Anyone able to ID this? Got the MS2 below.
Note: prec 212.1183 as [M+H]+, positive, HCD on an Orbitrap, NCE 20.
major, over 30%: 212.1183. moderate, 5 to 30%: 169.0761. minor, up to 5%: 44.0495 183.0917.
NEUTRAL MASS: 211.1109
PRECURSOR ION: C13H14N3+
FRAGMENTS: 169.0761 C11H9N2+
FORMULA: C13H13N3
RDBE: 9
CLASS: Organoheterocyclic compounds > Benzazepines
GROUPS: secondary amine, benzene ring, piperidine
SMILES: c1cnc2cc3c(cc2n1)C1CNCC3C1
NAME: Varenicline
